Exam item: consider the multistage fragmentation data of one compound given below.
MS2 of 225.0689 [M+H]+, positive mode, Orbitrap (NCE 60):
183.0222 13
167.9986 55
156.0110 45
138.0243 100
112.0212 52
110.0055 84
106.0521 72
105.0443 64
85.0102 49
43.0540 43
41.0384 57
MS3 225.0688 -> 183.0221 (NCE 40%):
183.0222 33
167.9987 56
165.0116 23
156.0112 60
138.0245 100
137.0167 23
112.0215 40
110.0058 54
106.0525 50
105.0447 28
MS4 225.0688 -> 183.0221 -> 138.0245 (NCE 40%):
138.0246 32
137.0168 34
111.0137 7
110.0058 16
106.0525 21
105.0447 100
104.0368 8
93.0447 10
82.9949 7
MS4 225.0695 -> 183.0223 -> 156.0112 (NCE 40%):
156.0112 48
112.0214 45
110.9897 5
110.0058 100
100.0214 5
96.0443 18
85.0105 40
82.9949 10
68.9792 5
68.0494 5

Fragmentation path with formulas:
C10H13N2O2S+ -(C3H6)-> C7H7N2O2S+ -(CHO2)-> C6H6N2S+
C10H13N2O2S+ -(C3H6)-> C7H7N2O2S+ -(CHN)-> C6H6NO2S+
1. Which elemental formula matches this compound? C10H12N2O2S
2. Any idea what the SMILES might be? CC(C)c1nn(C)c2sc(C(=O)O)cc12
